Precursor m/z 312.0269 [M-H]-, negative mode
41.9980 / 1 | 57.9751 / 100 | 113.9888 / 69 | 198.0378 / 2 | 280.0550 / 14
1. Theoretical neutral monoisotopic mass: 313.0344
2. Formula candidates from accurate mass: C8H12ClF4NO5 (+0.5 ppm), C15H11N3OS2 (-0.6 ppm), C14H13ClFNO2S (+0.7 ppm), C10H11F4N3S2 (+3.6 ppm), C9H13ClF5NOS (+4.9 ppm); 37 CHNOPSFCl formulas within 5 ppm
3. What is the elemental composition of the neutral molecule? C15H11N3OS2
4. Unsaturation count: 12
5. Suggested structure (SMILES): S=c1[nH]nc(CN2c3ccccc3Sc3ccccc32)o1
6. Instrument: Orbitrap ID-X
7. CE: NCE 30%
